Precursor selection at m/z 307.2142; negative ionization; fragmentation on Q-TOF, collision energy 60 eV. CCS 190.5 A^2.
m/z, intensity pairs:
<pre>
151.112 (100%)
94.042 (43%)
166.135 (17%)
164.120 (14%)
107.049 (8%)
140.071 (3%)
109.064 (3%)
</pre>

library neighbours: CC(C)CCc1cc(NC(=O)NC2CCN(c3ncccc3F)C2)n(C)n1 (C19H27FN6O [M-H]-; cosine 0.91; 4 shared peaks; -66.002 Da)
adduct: [M-H]-
neutral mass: 308.2212
formula: C16H28N4O2
smiles: C(C)(C)(C)Cc1cc(NC(=O)CNC(=O)C(C)(C)C)n(C)n1
